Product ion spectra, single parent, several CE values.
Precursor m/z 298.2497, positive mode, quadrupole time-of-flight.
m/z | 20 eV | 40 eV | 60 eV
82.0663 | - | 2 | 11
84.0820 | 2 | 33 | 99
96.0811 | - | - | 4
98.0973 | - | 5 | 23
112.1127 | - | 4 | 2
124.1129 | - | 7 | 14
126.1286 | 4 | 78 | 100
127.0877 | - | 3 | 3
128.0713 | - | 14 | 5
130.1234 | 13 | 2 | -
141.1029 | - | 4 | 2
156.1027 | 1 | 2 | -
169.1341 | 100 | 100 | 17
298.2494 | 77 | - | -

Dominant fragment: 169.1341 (C9H17N2O+) at low energy, 126.1286 (C8H16N+) at high energy.
Precursor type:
[M+H]+
Main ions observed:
169.1341 C9H17N2O+, 130.1234 C7H16NO+, 128.0713 C6H10NO2+, 126.1286 C8H16N+, 124.1129 C8H14N+, 98.0973 C6H12N+, 84.0820 C5H10N+, 82.0663 C5H8N+
Top-ranked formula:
C16H31N3O2
Proposed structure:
CCCN1CCC(NC(=O)N2CCC(OCC)CC2)CC1
